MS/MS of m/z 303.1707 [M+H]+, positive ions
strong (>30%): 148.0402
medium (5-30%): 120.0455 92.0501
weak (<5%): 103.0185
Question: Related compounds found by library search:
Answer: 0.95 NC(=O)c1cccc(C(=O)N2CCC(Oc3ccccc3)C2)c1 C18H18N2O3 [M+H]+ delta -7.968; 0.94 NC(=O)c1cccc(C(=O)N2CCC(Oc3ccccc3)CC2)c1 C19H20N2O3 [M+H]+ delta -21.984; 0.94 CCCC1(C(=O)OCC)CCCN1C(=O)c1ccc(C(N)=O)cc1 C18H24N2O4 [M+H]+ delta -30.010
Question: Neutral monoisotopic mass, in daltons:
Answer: 302.1630
Question: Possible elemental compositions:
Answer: C9H24ClFN6O2 (+0.3 ppm), C17H22N2O3 (+1.3 ppm), C13H26F3O2P (+3.9 ppm), C12H23ClN6O (+4.1 ppm); 21 CHNOPSFCl formulas within 10 ppm
Question: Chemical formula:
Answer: C17H22N2O3
Question: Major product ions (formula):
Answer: 148.0402 C8H6NO2+, 120.0455 C7H6NO+, 92.0501 C6H6N+
Question: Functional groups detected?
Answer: amide, benzene ring, piperidine
Question: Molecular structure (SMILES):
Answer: NC(=O)c1cccc(C(=O)N2CCCC(OCC3CC3)C2)c1
Question: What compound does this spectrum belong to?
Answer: 3-[3-(cyclopropylmethoxy)piperidine-1-carbonyl]benzamide
Question: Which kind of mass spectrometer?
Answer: Bruker timsTOF Pro 2
Question: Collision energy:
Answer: 40 eV
Question: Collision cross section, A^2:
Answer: 172.5
